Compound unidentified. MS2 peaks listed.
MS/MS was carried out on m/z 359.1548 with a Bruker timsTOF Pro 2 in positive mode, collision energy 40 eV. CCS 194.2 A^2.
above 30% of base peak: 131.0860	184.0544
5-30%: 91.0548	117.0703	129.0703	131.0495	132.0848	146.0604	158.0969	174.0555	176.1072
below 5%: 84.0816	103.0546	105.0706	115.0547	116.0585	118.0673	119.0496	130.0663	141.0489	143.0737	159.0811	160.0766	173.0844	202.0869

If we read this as [M+H]+, the neutral should be 359.1548 - 1.0073 = 358.1475 Da.
Got 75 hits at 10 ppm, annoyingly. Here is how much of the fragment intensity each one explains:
C15H23FN4O3S +0.1 ppm, 100%
C13H17F3N8O -0.6 ppm, 97%
C16H27N2O3PS -1.3 ppm, 100%
C11H22N10S2 +1.4 ppm, 99%
C18H22N4O2S +3.3 ppm, 100%
C18H22N4O2S or C15H23FN4O3S? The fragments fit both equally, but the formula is C18H22N4O2S (+3.3 ppm, RDBE 10).
Fragments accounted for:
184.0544 C7H10N3OS+, loss of C11H13NO
174.0555 C10H8NO2+, loss of C8H15N3S
158.0969 C11H12N+, loss of C7H11N3O2S
146.0604 C9H8NO+, loss of C9H15N3OS
131.0860 C10H11+, loss of C8H12N4O2S
Compound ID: N-(5-butyl-1,3,4-thiadiazol-2-yl)-3H-spiro[2-benzofuran-1,3'-pyrrolidine]-1'-carboxamide; molecular formula C18H22N4O2S; SMILES CCCCc1nnc(NC(=O)N2CCC3(C2)OCc2ccccc23)s1
